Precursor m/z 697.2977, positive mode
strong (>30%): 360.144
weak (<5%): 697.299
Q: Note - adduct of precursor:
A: [2M+Na]+
Q: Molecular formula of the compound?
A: C18H19N5O2
Q: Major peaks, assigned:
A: 360.144 C18H19N5NaO2+
Q: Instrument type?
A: Bruker timsTOF Pro 2
Q: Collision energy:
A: 20/40/60 eV combined
Q: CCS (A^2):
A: 283.9
